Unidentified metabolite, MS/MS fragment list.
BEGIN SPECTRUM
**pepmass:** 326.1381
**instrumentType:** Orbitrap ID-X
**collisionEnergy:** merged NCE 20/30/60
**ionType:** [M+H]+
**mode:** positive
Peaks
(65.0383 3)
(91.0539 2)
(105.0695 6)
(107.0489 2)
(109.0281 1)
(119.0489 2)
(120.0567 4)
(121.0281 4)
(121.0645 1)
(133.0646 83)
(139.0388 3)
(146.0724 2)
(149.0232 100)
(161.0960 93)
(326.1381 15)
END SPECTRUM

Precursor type [M+H]+; M(neutral) = 326.1381 - 1.0073 = 325.1308 Da.
We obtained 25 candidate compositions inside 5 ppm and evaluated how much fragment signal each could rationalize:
C14H20ClN5O2 +0.8 ppm, 100%
C13H20N5O3P +1.4 ppm, 100%
C19H19NO4 -1.8 ppm, 100%
C12H16FN7O3 +2.9 ppm, 100%
Tied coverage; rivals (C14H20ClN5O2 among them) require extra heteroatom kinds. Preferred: C19H19NO4, -1.8 ppm, RDBE 11.
Main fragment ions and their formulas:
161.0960 C11H13O+, loss of C8H7NO3
149.0232 C8H5O3+, loss of C11H15NO
133.0646 C9H9O+, loss of C10H11NO3
120.0567 C8H8O+, loss of C11H12NO3
105.0695 C8H9+, loss of C11H11NO4
Substructure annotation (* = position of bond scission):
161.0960 *C(C)Cc1ccc2c(c1)CCO2
149.0232 *C(=O)c1ccc2c(c1)OCO2
133.0646 *Cc1ccc2c(c1)CCO2
120.0567 *c1ccc2c(c1)CCO2
The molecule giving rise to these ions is CC(Cc1ccc2c(c1)CCO2)NC(=O)c1ccc2c(c1)OCO2 (C19H19NO4).
